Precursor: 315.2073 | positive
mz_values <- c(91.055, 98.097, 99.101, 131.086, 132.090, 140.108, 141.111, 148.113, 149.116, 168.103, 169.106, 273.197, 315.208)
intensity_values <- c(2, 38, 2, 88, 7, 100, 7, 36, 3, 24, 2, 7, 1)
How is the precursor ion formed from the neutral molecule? [M+H]+. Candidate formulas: C16H27FN2O3 (-1.7 ppm), C19H26N2O2 (+1.9 ppm), C18H31ClO2 (-3.9 ppm); 18 CHNOPSFCl formulas within 10 ppm. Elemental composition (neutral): C19H26N2O2. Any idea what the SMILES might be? C(=O)(NC1CC(c2ccccc2)C1)C(CC1CCC1)NC(C)=O. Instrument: Bruker timsTOF Pro 2. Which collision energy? 20 eV. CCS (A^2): 186.9.
